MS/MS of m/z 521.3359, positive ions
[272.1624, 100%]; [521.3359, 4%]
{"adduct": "[2M+Na]+", "formula": "C15H23NO2", "fragments": "272.1624 C15H23NNaO2+", "instrument": "Bruker timsTOF Pro 2", "collision_energy": "stepped 20/40/60 eV", "ccs": "239.9"}
